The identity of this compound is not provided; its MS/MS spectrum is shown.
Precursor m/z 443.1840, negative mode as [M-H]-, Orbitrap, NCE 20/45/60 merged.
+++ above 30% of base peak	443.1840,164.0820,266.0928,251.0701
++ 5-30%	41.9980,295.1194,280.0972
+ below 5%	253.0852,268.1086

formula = C24H24N6O3
smiles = c12nc3cc(-c4ccc(OC)cc4)[nH]n3c(=O)c1CN(C(=O)c1n[nH]c3c1CCCC3)CC2
